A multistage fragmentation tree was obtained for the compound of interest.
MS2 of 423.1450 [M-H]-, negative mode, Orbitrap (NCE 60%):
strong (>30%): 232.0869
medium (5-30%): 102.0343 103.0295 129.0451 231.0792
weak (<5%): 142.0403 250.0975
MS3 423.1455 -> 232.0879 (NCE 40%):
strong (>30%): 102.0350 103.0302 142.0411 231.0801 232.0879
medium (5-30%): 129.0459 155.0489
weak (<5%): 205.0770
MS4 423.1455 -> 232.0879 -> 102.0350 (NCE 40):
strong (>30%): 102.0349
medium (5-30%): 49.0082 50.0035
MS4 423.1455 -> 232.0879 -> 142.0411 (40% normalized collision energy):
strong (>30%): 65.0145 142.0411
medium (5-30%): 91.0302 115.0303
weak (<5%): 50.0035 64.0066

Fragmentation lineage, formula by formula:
C25H19N4O3- -(C10H9NO3)-> C15H10N3- -(C8H6N2)-> C7H4N-
Anyone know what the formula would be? C25H20N4O3. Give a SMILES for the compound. CCOC(=O)c1cccc(NC(=O)c2cnc(-c3ccccc3)nc2-c2ccncc2)c1. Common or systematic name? ETHYL 3-[2-PHENYL-4-(PYRIDIN-4-YL)PYRIMIDINE-5-AMIDO]BENZOATE.
